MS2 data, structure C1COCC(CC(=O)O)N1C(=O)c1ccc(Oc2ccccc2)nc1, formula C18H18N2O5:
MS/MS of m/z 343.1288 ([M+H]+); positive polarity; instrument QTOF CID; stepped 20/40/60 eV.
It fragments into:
- 69.0702(21%) C5H9+
- 77.0388(7%) C6H5+
- 86.0597(4%) C4H8NO+
- 95.0129(5%) C5H3O2+
- 104.0496(2%)
- 113.0953(3%)
- 115.0550(8%)
- 117.0575(3%)
- 122.0236(3%) C6H4NO2+
- 130.0497(5%) C5H8NO3+
- 142.0653(10%) C10H8N+
- 170.0605(26%) C11H8NO+
- 198.0554(78%) C12H8NO2+
- 200.0711(8%) C12H10NO2+
- 216.0663(5%) C12H10NO3+
- 236.0246(9%)
- 343.1300(100%) C18H19N2O5+
Collision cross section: 182.2
